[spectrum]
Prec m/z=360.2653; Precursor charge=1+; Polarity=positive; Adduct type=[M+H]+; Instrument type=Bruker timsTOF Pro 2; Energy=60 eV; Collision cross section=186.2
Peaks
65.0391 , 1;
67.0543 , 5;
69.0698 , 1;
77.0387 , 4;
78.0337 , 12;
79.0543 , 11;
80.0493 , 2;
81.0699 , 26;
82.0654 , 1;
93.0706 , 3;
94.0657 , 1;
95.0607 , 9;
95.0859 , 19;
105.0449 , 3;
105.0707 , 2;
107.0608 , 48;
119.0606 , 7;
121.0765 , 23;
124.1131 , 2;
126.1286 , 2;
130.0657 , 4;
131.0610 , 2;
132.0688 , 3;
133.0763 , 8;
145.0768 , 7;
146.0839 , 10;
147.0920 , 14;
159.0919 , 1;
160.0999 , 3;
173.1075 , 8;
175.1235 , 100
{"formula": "C21H33N3O2", "smiles": "c1cccc(N2CCC(CN(CC)C(=O)CC3CCCCC3O)CC2)n1", "name": "N-ethyl-2-[(1S,2R)-2-hydroxycyclohexyl]-N-{[1-(pyridin-2-yl)piperidin-4-yl]methyl}acetamide"}
